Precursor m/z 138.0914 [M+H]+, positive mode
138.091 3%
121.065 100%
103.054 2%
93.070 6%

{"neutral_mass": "137.0841", "formula": "C8H11NO", "fragments": "121.065 C8H9O+; 93.070 C7H9+", "rdbe": "4", "class": "Phenethylamines", "smiles": "NCCc1cccc(O)c1", "name": "m-Tyramine", "instrument": "Orbitrap ID-X", "collision_energy": "NCE 20%"}
